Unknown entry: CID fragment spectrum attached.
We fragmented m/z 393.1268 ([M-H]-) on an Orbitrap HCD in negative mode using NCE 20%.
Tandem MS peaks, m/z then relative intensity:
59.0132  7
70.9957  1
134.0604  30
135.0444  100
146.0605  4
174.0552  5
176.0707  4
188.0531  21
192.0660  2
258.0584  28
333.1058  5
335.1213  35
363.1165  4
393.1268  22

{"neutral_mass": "394.1351", "precursor_ion": "C22H21N2O3S-", "fragments": "335.1213 C20H19N2OS-, 135.0444 C8H7O2-, 134.0604 C8H8NO-", "formula": "C22H22N2O3S", "rdbe": "13", "groups": "amide; ketone; benzene ring; thiazole", "smiles": "CC(=O)c1ccc(OCC(=O)NCc2sc(-c3ccccc3C)nc2C)cc1"}
